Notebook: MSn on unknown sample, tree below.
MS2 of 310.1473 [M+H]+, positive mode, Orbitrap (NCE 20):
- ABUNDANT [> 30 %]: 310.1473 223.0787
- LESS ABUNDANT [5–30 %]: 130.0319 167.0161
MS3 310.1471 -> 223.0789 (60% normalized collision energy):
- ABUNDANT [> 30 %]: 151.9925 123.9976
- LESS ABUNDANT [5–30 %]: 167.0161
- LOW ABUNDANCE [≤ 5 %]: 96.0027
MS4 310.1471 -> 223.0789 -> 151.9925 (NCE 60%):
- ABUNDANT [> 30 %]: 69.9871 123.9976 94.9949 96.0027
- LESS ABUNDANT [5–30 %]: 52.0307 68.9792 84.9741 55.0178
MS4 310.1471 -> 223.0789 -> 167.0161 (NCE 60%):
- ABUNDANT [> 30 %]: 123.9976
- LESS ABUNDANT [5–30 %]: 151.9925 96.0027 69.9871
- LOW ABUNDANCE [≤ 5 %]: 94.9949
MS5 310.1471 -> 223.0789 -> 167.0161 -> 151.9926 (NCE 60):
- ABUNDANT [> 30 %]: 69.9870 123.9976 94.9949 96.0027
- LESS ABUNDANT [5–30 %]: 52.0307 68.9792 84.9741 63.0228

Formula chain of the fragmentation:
C16H24NO3S+ -(C4H9NO)-> C12H15O2S+ -(C4H8)-> C8H7O2S+ -(CH3)-> C7H4O2S+
Formula	C16H23NO3S
Smiles	CCCCOc1ccc(C(=S)N2CCOCC2)cc1OC
